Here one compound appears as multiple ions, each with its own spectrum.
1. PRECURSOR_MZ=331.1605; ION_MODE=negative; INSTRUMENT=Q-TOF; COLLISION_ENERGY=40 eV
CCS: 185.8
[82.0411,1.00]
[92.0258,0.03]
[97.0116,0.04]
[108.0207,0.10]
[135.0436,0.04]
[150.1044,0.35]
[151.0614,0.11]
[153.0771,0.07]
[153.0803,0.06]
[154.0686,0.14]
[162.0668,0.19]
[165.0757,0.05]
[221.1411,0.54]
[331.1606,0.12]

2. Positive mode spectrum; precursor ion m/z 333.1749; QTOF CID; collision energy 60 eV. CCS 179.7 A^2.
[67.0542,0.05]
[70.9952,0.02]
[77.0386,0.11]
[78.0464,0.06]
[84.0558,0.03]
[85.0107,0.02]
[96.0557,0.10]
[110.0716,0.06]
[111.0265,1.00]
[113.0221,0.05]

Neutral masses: 332.1678 from 331.1605 as [M-H]-, 332.1676 from 333.1749 as [M+H]+.
Molecular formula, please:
C17H24N4OS
Note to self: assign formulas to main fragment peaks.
from the [M-H]- precursor, 221.1411 C11H17N4O-; 162.0668 C8H8N3O-; 154.0686 C8H12NS-; 150.1044 C8H12N3-; 82.0411 C3H4N3-
What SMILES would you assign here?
c1(NC(=O)CN(C)Cc2sccc2C)ccnn1C1CCCC1
What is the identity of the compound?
N-(1-cyclopentyl-1H-pyrazol-5-yl)-2-{methyl[(3-methylthiophen-2-yl)methyl]amino}acetamide
